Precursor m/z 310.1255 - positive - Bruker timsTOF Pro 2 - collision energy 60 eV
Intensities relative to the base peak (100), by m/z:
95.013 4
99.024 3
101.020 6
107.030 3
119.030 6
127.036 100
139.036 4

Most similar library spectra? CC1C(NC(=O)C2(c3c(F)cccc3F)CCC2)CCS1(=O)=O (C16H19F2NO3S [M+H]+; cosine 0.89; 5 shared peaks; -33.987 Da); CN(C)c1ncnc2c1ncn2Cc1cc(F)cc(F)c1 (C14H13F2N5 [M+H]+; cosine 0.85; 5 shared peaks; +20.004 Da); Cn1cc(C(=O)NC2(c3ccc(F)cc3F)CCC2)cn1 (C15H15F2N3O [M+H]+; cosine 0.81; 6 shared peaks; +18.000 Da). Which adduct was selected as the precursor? [M+H]+. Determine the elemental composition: C16H17F2NO3. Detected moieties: ester, amide, methoxy, benzene ring, aryl fluoride. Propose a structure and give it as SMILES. COC(=O)C1(C(=O)NCC2(c3c(F)cccc3F)CC2)CC1.
